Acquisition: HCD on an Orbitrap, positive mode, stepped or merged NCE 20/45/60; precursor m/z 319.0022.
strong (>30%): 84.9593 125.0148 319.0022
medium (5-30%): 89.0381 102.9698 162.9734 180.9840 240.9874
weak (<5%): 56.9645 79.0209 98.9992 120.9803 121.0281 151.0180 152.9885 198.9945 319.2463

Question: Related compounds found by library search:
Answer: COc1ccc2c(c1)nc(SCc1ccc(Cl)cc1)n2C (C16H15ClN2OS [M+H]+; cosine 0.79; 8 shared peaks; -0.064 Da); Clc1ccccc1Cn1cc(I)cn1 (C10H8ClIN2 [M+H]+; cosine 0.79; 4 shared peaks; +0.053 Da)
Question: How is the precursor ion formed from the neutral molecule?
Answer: [M+H]+
Question: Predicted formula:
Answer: C11H6ClF3N4S
Question: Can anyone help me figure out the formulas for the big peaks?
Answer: 125.0148 C7H6Cl+; 89.0381 C7H5+
Question: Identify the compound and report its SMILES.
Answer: FC(F)(F)c1nnc2sc(Cc3ccccc3Cl)nn12
